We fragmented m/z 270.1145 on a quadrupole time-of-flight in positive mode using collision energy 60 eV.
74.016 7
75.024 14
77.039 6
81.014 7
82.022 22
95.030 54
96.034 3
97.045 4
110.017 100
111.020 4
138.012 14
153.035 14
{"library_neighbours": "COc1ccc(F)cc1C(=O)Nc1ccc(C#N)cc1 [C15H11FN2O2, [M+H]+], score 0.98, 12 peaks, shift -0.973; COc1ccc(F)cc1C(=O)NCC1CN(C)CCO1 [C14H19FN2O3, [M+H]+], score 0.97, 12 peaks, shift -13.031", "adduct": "[M+H]+", "formula": "C13H16FNO4", "precursor_ion": "C13H17FNO4+", "smiles": "COC(=O)C(C)(C)NC(=O)c1cc(F)ccc1OC"}
